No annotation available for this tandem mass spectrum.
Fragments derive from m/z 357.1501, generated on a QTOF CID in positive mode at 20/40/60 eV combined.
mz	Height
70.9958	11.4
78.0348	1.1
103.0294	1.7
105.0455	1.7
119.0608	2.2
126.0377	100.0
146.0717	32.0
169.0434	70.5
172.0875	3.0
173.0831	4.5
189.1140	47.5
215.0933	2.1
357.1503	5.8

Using [M+H]+, the arithmetic 357.1501 - 1.0073 gives 356.1428 Da for M.
There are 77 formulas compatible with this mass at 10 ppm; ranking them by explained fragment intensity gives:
C14H21FN6O2S -0.7 ppm, 100%
C15H25N4O2PS -2.1 ppm, 100%
C17H20N6OS +2.5 ppm, 100%
C16H25ClN4OS -2.6 ppm, 99%
Rather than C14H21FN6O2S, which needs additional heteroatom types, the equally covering C17H20N6OS is selected (+2.5 ppm, RDBE 11).
Sub-formulas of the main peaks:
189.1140 C10H13N4+, loss of C7H8N2OS
173.0831 C9H9N4+, loss of C8H12N2OS
169.0434 C7H9N2OS+, loss of C10H12N4
146.0717 C8H8N3+, loss of C9H13N3OS
126.0377 C6H8NS+, loss of C11H13N5O
Portions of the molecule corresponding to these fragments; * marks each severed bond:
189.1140 *N1CCN(c2ncccc2C#N)CC1
169.0434 *C(=O)NCc1csc(CC)n1
126.0377 *Cc1csc(CC)n1
Top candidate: 4-(3-cyanopyridin-2-yl)-N-[(2-ethyl-1,3-thiazol-4-yl)methyl]piperazine-1-carboxamide, C17H20N6OS, SMILES CCc1nc(CNC(=O)N2CCN(c3ncccc3C#N)CC2)cs1
